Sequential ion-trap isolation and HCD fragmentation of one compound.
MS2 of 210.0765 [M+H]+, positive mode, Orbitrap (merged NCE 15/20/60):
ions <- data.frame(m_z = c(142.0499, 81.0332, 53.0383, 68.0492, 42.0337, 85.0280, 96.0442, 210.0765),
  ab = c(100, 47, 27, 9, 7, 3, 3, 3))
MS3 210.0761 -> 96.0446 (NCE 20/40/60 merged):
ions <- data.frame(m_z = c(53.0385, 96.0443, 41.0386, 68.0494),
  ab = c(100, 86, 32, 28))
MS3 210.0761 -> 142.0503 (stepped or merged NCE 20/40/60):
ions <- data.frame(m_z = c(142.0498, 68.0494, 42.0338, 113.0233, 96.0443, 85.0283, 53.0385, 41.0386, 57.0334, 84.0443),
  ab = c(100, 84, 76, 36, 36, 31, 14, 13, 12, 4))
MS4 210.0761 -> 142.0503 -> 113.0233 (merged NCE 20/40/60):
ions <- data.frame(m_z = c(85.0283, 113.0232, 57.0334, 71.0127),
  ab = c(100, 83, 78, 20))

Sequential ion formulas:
C10H12NO4+ -(C5H6O3)-> C5H6NO+
C10H12NO4+ -(C4H4O)-> C6H8NO3+ -(CH3N)-> C5H5O3+
Q: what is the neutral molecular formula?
C10H11NO4
Can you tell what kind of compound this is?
Pyrrolidines
Assigned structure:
O=C(O)C1CC(=O)N(Cc2ccco2)C1
